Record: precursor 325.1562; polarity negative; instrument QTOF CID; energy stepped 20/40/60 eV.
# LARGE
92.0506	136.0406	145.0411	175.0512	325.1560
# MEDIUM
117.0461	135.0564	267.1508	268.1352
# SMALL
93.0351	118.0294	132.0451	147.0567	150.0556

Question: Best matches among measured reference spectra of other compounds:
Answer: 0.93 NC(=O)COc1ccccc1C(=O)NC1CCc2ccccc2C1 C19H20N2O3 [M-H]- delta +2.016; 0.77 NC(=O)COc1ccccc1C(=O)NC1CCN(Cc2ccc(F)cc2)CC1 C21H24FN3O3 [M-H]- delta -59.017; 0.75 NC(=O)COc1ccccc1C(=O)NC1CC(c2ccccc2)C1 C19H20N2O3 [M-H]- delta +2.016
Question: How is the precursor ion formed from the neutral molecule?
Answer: [M-H]-
Question: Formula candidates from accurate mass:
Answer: C19H22N2O3 (+1.3 ppm), C16H23FN2O4 (-2.2 ppm), C10H27N6O2PS (-5.8 ppm), C19H22F4 (-7.0 ppm), C15H18N8O (+9.6 ppm); 39 CHNOPSFCl formulas within 10 ppm
Question: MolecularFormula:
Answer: C19H22N2O3
Question: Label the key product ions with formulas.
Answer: 268.1352 C17H18NO2-; 267.1508 C17H19N2O-; 175.0512 C9H7N2O2-; 145.0411 C8H5N2O-; 136.0406 C7H6NO2-; 132.0451 C8H6NO-; 92.0506 C6H6N-
Question: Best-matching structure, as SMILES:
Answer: CCC(CNC(=O)c1ccccc1OCC(N)=O)c1ccccc1
